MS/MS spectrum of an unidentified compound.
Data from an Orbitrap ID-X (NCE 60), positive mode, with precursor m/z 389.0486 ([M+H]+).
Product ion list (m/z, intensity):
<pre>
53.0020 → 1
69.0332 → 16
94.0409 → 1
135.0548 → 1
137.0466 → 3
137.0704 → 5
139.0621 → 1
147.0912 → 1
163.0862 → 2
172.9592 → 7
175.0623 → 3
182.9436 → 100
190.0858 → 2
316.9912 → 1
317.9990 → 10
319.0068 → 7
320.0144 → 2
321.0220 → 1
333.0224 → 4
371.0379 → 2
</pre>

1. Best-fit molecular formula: C18H17BrN2O3
2. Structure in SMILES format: COc1cc(NC(=O)c2cccc(Br)c2)ccc1N1CCCC1=O
